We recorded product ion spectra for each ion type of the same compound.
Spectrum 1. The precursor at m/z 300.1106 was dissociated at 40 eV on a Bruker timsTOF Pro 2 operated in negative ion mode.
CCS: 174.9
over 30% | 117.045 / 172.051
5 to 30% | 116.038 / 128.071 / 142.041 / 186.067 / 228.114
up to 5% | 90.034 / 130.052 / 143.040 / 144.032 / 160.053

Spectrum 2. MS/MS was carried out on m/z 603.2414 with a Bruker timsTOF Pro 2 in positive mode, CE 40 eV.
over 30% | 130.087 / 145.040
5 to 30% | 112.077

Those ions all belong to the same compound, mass 301.1179 from 300.1106 as [M-H]-; 301.1171 from 603.2414 as [2M+H]+.
Suggest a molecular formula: C14H15N5O3
Top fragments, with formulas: from the [2M+H]+ precursor, 130.087 C6H12NO2+; 112.077 C6H10NO+
Which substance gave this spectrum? 1-[4-(1H-1,2,3,4-tetrazol-1-yl)benzoyl]piperidine-3-carboxylic acid
Proposed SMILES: O=C(O)C1CCCN(C(=O)c2ccc(-n3cnnn3)cc2)C1
